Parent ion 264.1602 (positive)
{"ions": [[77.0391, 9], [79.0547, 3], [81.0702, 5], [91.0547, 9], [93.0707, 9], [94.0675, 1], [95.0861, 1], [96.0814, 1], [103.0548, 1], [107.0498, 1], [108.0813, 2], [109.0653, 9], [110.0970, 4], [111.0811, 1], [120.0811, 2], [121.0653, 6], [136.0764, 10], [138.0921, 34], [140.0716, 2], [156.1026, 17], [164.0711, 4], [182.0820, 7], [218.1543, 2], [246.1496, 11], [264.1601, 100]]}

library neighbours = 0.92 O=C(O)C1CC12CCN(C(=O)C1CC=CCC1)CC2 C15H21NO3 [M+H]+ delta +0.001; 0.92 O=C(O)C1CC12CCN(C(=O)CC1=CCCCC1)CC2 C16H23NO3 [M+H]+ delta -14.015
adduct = [M+H]+
formula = C15H21NO3
fragments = 246.1496 C15H20NO2+; 156.1026 C8H14NO2+; 138.0921 C8H12NO+; 136.0764 C8H10NO+; 77.0391 C6H5+
smiles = O=C(O)C1CC12CCN(C(=O)CC1C=CCC1)CC2
instrument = Bruker timsTOF Pro 2
collision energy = 20/40/60 eV combined
ccs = 162.7
